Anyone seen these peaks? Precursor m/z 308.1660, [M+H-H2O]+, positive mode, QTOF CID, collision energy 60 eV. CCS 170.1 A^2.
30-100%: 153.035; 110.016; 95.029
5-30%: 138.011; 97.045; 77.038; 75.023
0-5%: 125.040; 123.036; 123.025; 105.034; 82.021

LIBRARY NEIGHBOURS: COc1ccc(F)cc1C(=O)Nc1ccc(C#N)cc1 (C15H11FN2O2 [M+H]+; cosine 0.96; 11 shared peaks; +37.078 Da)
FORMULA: C17H24FNO4
FRAGMENTS: 153.035 C8H6FO2+; 110.016 C6H3FO+; 95.029 C6H4F+
GROUPS: amide, alcohol, methoxy, benzene ring, aryl fluoride
SMILES: COc1ccc(F)cc1C(=O)NCC(C)(C)C1(O)CCOCC1
